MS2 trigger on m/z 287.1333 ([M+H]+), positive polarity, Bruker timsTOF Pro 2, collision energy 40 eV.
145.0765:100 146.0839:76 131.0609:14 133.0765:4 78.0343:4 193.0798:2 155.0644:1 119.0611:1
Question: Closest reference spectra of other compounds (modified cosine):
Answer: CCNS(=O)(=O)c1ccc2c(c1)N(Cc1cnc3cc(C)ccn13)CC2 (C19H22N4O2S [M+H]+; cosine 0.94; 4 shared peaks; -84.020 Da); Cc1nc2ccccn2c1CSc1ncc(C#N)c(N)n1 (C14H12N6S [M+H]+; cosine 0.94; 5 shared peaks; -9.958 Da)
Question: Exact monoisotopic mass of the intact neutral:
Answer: 286.1252
Question: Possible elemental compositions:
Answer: C12H19FN4OS (-1.2 ppm), C9H17F3N4O3 (+2.6 ppm), C15H18N4S (+2.8 ppm); 27 CHNOPSFCl formulas within 10 ppm
Question: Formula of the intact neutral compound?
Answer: C15H18N4S
Question: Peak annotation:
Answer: 146.0839 C9H10N2+, 145.0765 C9H9N2+, 133.0765 C8H9N2+, 131.0609 C8H7N2+
Question: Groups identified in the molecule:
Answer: pyridine, imidazole, thiazole
Question: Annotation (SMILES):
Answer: CCCc1cnc(NCc2c(C)nc3ccccn23)s1
Question: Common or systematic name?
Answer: N-({2-methylimidazo[1,2-a]pyridin-3-yl}methyl)-5-propyl-1,3-thiazol-2-amine
